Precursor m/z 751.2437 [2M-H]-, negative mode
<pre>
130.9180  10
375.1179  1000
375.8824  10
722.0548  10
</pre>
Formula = C19H21FN2O3S
Instrument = Bruker timsTOF Pro 2
Collision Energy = 40 eV
Ccs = 270.7
